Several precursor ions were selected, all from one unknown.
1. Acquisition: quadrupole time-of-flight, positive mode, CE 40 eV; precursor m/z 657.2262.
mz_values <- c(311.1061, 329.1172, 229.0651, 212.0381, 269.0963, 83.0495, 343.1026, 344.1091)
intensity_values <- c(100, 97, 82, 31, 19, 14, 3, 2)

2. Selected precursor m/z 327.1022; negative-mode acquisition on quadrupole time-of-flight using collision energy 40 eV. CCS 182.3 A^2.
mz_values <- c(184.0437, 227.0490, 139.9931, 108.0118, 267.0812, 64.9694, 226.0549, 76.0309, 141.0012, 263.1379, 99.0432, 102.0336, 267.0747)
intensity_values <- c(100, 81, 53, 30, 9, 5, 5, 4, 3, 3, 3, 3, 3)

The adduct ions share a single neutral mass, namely 328.1095 from 657.2262 as [2M+H]+; 328.1095 from 327.1022 as [M-H]-.
State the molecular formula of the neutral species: C14H20N2O5S. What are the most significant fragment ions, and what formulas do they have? from the [2M+H]+ precursor, 311.1061 C14H19N2O4S+; 212.0381 C9H10NO3S+; 83.0495 C5H7O+. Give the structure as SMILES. O=S(=O)(c1ccc(C(=O)NC(C)(C)CC(=O)O)cc1)N(C)C.
